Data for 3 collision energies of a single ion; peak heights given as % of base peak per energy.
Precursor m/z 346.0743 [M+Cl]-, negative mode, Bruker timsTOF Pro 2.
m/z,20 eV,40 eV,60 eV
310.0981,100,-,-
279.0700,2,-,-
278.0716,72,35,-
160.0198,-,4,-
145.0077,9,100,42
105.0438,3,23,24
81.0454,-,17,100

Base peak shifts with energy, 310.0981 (C12H16N5O3S-) first, then 81.0454 (C4H5N2-) at the top of the ramp.
What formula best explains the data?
C12H17N5O3S
Molecular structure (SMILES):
COC1CC(c2ncc[nH]2)N(S(=O)(=O)c2cnn(C)c2)C1
